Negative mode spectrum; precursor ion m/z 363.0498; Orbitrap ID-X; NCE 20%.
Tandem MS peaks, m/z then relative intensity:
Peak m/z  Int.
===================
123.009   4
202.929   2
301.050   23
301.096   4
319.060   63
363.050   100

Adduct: [M-H]-
Precursor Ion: C20H11O7-
Neutral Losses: CO2 (carbon dioxide) to 319.060
Formula: C20H12O7
Groups: lactone, phenol, benzene ring
Name: Gallein
Smiles: Oc1c(O)ccc2c1Oc1c(ccc(O)c1O)C21OC(=O)c2ccccc21
